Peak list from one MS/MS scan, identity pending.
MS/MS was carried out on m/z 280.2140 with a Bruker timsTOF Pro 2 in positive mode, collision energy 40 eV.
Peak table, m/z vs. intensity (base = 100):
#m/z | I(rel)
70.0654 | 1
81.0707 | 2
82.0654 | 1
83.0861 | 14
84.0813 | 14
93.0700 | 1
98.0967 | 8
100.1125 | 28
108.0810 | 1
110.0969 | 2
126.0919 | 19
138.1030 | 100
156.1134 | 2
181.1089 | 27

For [M+H]+ the neutral molecule weighs 280.2140 - 1.0073 = 279.2067.
A 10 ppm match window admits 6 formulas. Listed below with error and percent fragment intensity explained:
C11H26FN5O2 -1.2 ppm, 30%
C14H25N5O +2.9 ppm, 100%
C12H30N3O2P -3.0 ppm, 42%
C11H29N5OS -9.2 ppm, 30%
The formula C14H25N5O best accounts for the observed fragments, at +2.9 ppm and RDBE 5.
How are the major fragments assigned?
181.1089 C8H13N4O+, loss of C6H13N
138.1030 C7H12N3+, loss of C7H14N2O
126.0919 C7H12NO+, loss of C7H14N4
100.1125 C6H14N+, loss of C8H12N4O
83.0861 C6H11+, loss of C8H15N5O
Cleaved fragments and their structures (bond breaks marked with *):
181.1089 *C(=O)NCc1n[nH]c(C(C)(C)C)n1
138.1030 *Cc1n[nH]c(C(C)(C)C)n1
126.0919 *C(=O)N1CCCC(C)C1
100.1125 *N1CCCC(C)C1
Formula C14H25N5O - structure CC1CCCN(C(=O)NCc2n[nH]c(C(C)(C)C)n2)C1.
